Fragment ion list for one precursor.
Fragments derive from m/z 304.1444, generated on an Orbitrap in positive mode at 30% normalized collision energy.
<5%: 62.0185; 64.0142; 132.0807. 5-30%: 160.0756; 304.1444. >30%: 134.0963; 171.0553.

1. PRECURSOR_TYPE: [M+H]+
2. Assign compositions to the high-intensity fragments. 171.0553 C10H7N2O+, 160.0756 C10H10NO+, 134.0963 C9H12N+
3. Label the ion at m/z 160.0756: C10H10NO+
4. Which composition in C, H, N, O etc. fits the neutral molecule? C19H17N3O
5. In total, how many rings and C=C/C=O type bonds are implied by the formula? 13
6. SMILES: CC1CN(C(=O)c2cn[nH]c2-c2ccccc2)c2ccccc21
7. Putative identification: 3-methyl-1-(3-phenyl-1H-pyrazole-4-carbonyl)-2,3-dihydro-1H-indole
